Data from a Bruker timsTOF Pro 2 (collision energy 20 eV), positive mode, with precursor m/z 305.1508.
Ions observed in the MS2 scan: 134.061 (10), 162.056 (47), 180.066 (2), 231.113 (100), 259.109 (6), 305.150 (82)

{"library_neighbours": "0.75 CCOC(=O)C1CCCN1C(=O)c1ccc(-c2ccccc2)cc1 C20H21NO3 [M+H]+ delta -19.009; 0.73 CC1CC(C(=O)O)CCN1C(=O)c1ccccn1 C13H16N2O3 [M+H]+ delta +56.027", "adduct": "[M+H]+", "formula": "C16H20N2O4", "smiles": "CCOC(=O)C1CCCN1C(=O)c1cc2c(cn1)OCCC2"}
